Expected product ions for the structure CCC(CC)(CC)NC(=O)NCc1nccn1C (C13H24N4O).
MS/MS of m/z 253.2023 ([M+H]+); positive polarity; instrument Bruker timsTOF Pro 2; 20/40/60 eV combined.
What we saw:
Peak m/z:
95.0609,112.0875,138.0671
relative abundance:
100,36,18
label:
C5H7N2+,C5H10N3+,C6H8N3O+
